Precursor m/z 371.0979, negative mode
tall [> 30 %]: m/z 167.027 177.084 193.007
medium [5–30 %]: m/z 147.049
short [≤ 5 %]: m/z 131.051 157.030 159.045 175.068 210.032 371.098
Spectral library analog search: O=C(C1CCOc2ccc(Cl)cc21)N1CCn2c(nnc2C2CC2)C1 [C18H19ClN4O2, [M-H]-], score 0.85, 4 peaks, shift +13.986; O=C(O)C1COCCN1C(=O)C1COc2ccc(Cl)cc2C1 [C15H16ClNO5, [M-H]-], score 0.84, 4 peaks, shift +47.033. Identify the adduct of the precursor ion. [M-H]-. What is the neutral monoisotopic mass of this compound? 372.1041. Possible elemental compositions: C11H22F5N2O2PS (-2.2 ppm), C20H18ClFN2O2 (+2.9 ppm), C11H19F6N2O3P (+3.8 ppm); 130 CHNOPSFCl formulas within 10 ppm. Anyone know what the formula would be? C20H18ClFN2O2. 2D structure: O=C(Cc1cc(Cl)cc2c1OCC2)NCCc1c[nH]c2cc(F)ccc12. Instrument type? Bruker timsTOF Pro 2. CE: 40 eV. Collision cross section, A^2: 178.7.
